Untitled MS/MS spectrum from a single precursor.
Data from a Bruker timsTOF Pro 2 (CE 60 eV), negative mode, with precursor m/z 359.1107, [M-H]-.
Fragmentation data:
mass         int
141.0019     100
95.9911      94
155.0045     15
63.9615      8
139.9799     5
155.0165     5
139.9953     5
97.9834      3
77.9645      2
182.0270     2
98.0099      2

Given [M-H]-, one obtains M = 359.1107 + 1.0073 = 360.1180 Da.
103 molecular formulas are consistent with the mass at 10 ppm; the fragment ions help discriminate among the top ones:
C13H18F2N6O2S -0.1 ppm, 100%
C15H24N2O4S2 +0.6 ppm, 100%
C10H19F3N6O3S -3.2 ppm, 100%
Coverage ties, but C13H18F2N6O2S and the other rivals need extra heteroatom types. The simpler C15H24N2O4S2 is right (+0.6 ppm; RDBE 5).
Annotated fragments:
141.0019 C6H5O2S-, loss of C9H18N2O2S
139.9953 C6H4O2S-, loss of C9H19N2O2S
63.9615 O2S-, loss of C15H23N2O2S
Observed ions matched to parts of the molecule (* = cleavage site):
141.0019 *c1ccc(C(=O)OC)s1
139.9953 *c1ccc(C(=O)OC)s1
Result: methyl 5-[(1-tert-butylpiperidin-4-yl)sulfamoyl]thiophene-2-carboxylate | C15H24N2O4S2 | COC(=O)c1ccc(S(=O)(=O)NC2CCN(C(C)(C)C)CC2)s1
